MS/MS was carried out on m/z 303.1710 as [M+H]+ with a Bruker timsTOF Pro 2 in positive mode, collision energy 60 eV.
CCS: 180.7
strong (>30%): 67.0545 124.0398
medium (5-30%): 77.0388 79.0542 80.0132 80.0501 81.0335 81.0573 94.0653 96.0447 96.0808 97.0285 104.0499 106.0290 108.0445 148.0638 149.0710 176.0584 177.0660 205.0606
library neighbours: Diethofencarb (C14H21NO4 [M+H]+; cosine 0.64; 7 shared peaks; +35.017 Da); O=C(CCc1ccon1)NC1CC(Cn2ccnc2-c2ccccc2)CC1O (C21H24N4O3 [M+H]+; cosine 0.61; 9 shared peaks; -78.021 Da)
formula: C17H22N2O3
fragments: 94.0653 C6H8N+, 81.0573 C5H7N+, 80.0501 C5H6N+, 77.0388 C6H5+, 67.0545 C5H7+
smiles: CCOc1ccc(NC(=O)C2(C#N)CCCC2)cc1OCC
